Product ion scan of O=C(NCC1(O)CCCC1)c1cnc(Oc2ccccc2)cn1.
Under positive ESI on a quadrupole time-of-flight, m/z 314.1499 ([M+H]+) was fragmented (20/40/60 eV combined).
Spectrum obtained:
77.039: 312
79.054: 173
81.070: 494
89.039: 140
116.050: 381
144.045: 455
171.055: 695
199.050: 866
216.077: 1000
217.065: 26
228.076: 26
296.140: 394
Ion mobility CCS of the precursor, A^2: 180.2
